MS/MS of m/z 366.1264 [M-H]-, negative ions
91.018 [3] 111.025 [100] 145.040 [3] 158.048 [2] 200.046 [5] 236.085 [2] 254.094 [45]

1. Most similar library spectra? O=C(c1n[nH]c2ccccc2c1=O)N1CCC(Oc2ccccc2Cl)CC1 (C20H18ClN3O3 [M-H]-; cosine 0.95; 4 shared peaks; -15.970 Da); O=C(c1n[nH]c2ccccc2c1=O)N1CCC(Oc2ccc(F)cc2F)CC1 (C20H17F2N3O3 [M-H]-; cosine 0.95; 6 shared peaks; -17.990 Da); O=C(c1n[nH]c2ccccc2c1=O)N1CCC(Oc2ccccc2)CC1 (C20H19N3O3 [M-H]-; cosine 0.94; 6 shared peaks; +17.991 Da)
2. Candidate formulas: C20H18FN3O3 (+1.2 ppm), C17H23Cl2N5 (+1.7 ppm), C13H15F2N9O2 (+5.4 ppm), C14H26ClF4NOS (-6.3 ppm), C18H17F4N3O (+7.9 ppm); 93 CHNOPSFCl formulas within 10 ppm
3. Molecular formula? C20H18FN3O3
4. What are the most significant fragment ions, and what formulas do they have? 254.094 C14H12N3O2-, 200.046 C10H6N3O2-, 111.025 C6H4FO-, 91.018 C6H3O-
5. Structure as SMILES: O=C(c1n[nH]c2ccccc2c1=O)N1CCC(Oc2ccc(F)cc2)CC1
6. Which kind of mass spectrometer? Bruker timsTOF Pro 2
7. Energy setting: 40 eV
8. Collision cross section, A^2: 280.1
